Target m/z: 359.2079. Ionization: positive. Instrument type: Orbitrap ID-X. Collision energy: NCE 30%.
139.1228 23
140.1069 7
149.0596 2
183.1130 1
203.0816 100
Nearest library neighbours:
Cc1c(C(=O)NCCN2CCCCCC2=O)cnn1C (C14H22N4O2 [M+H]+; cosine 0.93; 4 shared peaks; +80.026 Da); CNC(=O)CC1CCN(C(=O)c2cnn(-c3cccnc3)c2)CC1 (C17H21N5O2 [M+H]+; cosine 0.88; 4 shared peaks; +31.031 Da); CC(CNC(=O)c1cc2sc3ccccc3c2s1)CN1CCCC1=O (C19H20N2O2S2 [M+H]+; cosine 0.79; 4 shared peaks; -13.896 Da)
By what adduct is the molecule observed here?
[M+H]+
Molecular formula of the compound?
C19H26N4O3
Annotate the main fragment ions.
203.0816 C11H11N2O2+; 140.1069 C8H14NO+; 139.1228 C8H15N2+
Which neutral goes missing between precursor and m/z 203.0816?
C8H16N2O
Rings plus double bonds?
9
Structure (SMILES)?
CC(CNC(=O)c1ccc2c(c1)NC(=O)CCN2C)N1CCCCC1=O
